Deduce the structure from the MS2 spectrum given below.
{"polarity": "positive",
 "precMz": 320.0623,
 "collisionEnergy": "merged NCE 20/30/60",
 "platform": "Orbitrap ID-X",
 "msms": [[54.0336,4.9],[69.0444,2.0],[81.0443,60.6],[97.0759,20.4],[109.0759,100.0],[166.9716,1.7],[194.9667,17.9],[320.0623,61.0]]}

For [M+H]+ the neutral molecule weighs 320.0623 - 1.0073 = 319.0550.
Of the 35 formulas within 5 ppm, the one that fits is C15H14ClN3OS (+1.3 ppm, RDBE 10).
Identify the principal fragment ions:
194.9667 C9H4ClOS+, loss of C6H11N3
109.0759 C6H9N2+, loss of C9H6ClNOS
97.0759 C5H9N2+, loss of C10H6ClNOS
81.0443 C4H5N2+, loss of C11H10ClNOS
Answer: C15H14ClN3OS, CCn1cc(CNC(=O)c2sc3ccccc3c2Cl)cn1
